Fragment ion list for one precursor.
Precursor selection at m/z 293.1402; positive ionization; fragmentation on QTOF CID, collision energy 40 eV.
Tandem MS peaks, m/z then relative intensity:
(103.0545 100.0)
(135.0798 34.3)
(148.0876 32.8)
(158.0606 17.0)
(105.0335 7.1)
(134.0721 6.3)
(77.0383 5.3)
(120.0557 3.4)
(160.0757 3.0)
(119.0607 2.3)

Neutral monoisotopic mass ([M+H]+): 293.1402 - 1.0073 = 292.1329 Da
We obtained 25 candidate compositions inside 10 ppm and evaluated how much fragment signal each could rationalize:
C17H16N4O +1.8 ppm, 100%
C14H17FN4O2 -2.2 ppm, 100%
C12H16F4N4 +6.2 ppm, 100%
C10H13FN10 +7.0 ppm, 100%
Tied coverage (C17H16N4O / C12H16F4N4). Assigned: C17H16N4O | +1.8 ppm | RDBE 12
Fragment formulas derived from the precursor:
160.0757 C10H10NO+, loss of C7H7N3
158.0606 C10H8NO+, loss of C7H9N3
148.0876 C8H10N3+, loss of C9H7NO
134.0721 C7H8N3+, loss of C10H9NO
120.0557 C6H6N3+, loss of C11H11NO
77.0383 C6H5+, loss of C11H12N4O; phenyl
Cleavage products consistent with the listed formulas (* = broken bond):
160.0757 *Cc1ncc(-c2ccccc2)o1
158.0606 *Cc1ncc(-c2ccccc2)o1
148.0876 *CN1CCc2cncnc2C1
134.0721 *N1CCc2cncnc2C1
Answer: C17H16N4O, c1ccc(-c2cnc(CN3CCc4cncnc4C3)o2)cc1
